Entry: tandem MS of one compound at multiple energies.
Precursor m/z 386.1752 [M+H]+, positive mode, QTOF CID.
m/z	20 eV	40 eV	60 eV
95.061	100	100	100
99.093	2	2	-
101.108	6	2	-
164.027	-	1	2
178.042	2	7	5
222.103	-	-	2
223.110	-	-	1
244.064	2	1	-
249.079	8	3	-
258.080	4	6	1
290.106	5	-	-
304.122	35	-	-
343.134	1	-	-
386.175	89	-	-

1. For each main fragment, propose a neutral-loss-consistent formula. 304.122 C16H19ClN3O+; 95.061 C5H7N2+
2. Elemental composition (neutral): C20H24ClN5O
3. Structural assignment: c1(CN2CCCN(C(=O)Cc3c[nH]c4ccc(Cl)cc34)CC2)cnn(C)c1
